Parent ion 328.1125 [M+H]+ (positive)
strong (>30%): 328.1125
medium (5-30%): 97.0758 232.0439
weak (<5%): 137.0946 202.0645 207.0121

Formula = C14H18FN3O3S
Smiles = COc1ccc(F)cc1S(=O)(=O)NCCn1nc(C)cc1C
Instrument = Orbitrap ID-X
Collision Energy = NCE 20%
